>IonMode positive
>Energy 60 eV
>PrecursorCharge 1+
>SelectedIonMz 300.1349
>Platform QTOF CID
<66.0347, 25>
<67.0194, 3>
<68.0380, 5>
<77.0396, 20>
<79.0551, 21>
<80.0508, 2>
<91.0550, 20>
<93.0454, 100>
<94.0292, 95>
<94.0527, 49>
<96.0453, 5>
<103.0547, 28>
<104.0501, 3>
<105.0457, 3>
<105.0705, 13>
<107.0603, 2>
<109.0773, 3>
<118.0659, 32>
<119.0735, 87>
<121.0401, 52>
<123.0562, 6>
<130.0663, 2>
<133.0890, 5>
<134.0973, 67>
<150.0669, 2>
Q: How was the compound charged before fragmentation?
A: [M+H]+
Q: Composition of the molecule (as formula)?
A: C16H17N3O3
Q: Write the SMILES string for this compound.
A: c1ccccc1CC(C(=O)O)N(C)C(=O)c1cncnc1C
